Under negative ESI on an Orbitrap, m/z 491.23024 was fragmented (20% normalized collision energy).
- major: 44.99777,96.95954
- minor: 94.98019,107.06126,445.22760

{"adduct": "[M+HCOO]-", "formula": "C26H30N4O3", "smiles": "COc1ccc(CCNC(=O)C2CCN(c3ccc(-c4ccccc4)nn3)CC2)cc1OC"}
